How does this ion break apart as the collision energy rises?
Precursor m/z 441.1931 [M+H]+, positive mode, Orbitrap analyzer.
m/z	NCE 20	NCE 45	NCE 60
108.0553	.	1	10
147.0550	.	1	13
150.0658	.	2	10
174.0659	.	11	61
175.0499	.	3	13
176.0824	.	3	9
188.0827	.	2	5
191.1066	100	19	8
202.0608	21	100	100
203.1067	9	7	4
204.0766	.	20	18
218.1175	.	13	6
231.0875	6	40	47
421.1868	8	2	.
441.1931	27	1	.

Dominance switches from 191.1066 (C12H15O2+) to 202.0608 (C10H8N3O2+) across the collision energy range.
{"formula": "C23H25FN4O4", "smiles": "COc1cc(OC)cc(C2(F)CCN(C(=O)c3ccc(=O)n(-c4cnn(C)c4)c3)CC2)c1"}
